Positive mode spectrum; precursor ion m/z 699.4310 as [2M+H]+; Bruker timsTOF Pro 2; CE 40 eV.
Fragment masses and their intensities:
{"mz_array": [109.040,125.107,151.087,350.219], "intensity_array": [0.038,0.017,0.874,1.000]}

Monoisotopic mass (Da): 349.2114
What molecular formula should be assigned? C17H27N5O3
Proposed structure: COCCN1C(=O)NC2CN(C(=O)c3cnn(C(C)C)c3C)CCC21
